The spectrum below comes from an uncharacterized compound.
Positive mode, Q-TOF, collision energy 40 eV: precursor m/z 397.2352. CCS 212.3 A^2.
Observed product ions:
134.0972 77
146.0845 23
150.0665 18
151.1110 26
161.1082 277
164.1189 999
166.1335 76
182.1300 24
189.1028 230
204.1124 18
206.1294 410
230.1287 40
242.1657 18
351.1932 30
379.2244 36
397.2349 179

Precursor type [M+H]+; M(neutral) = 397.2352 - 1.0073 = 396.2279 Da.
55 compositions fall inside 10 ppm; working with C21H28N6O2 (+1.4 ppm; RDBE 11).
Fragment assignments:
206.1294 C11H16N3O+, loss of C10H13N3O
189.1028 C11H13N2O+, loss of C10H16N4O
166.1335 C9H16N3+, loss of C12H13N3O2
164.1189 C9H14N3+, loss of C12H15N3O2
161.1082 C10H13N2+, loss of C11H16N4O2
Record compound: N-[1-(1,3-dimethyl-1H-pyrazol-5-yl)-2-oxopiperidin-3-yl]-2-(3-methylpyrrolidin-1-yl)pyridine-4-carboxamide [C21H28N6O2] Cc1cc(N2CCCC(NC(=O)c3ccnc(N4CCC(C)C4)c3)C2=O)n(C)n1
